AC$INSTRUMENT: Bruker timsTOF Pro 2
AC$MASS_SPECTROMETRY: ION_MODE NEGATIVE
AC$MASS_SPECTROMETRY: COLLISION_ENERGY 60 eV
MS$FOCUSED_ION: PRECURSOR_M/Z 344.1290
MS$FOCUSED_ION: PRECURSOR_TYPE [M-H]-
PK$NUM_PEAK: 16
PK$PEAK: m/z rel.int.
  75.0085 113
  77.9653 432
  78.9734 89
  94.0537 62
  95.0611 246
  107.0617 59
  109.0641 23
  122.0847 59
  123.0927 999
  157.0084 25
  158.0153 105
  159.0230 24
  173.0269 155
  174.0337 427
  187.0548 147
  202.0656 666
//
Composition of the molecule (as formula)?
C14H23N3O5S
Give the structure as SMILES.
CCn1nc(C)c(S(=O)(=O)N2CCC(OCC(=O)O)CC2)c1C
